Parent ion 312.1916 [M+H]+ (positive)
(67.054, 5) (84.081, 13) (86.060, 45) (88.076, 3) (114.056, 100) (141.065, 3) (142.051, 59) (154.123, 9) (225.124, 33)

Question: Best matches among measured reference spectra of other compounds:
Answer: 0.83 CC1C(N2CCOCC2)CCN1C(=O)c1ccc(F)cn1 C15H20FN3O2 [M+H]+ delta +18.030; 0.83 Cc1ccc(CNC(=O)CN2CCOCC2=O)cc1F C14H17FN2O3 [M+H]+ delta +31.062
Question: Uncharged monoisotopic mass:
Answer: 311.1845
Question: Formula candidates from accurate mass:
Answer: C15H25N3O4 (-0.6 ppm), C12H26FN3O5 (-4.3 ppm), C13H30NO5P (-5.9 ppm), C11H21N9O2 (+8.0 ppm), C18H27ClFN (+8.7 ppm); 20 CHNOPSFCl formulas within 10 ppm
Question: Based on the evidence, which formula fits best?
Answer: C15H25N3O4
Question: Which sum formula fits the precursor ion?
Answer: C15H26N3O4+
Question: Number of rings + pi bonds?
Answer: 5
Question: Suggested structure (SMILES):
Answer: O=C(CN1CCOCC1=O)NC1CCCC1N1CCC(O)C1
Question: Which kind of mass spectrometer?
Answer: Bruker timsTOF Pro 2
Question: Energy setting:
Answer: 40 eV
Question: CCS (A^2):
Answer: 168.9
